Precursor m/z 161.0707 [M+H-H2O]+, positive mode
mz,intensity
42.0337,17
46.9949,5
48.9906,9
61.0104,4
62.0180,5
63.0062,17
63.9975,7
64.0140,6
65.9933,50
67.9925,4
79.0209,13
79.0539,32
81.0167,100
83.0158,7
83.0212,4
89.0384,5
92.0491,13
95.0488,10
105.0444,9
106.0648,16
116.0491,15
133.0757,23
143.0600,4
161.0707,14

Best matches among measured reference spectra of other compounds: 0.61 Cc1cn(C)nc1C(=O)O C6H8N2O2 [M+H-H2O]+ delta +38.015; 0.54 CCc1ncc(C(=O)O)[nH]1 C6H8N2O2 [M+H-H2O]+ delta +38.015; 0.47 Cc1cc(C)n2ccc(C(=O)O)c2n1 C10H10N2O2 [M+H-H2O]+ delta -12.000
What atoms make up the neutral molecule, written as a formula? C9H10N2O2
Q: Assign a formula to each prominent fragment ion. 133.0757 C8H9N2+; 116.0491 C8H6N+; 106.0648 C7H8N+; 105.0444 C6H5N2+; 92.0491 C6H6N+
Annotated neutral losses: CO (carbon monoxide) to 133.0757
Can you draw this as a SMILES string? Nc1ncc2c(c1C(=O)O)CCC2
MS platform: Orbitrap ID-X
Collision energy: NCE 45%
